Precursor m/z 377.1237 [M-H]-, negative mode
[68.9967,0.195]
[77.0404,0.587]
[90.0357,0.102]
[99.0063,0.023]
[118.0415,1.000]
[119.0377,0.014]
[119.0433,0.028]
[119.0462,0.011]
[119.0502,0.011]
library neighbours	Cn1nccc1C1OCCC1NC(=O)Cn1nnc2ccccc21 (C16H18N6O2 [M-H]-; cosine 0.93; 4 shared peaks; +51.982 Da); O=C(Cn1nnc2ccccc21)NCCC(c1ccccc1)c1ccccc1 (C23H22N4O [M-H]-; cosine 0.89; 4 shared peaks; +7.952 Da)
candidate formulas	C13H20F6N4S (-0.8 ppm), C18H17F3N4O2 (+1.6 ppm), C10H16F2N10O4 (-3.8 ppm), C14H26Cl2F2N2O3 (+5.6 ppm); 127 CHNOPSFCl formulas within 10 ppm
formula	C18H17F3N4O2
fragments	118.0415 C6H4N3-, 77.0404 C3H6FO-, 68.9967 CF3-
rdbe	11
smiles	O=C(Cn1nnc2ccccc21)NCc1ccc(COCC(F)(F)F)cc1
instrument	Bruker timsTOF Pro 2
collision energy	60 eV
ccs	190.7
